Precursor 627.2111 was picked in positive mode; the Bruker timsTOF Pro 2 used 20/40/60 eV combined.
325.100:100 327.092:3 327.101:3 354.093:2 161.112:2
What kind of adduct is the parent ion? [2M+Na]+
Neutral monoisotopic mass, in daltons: 302.1100
Empirical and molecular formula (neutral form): C13H19FN2O3S
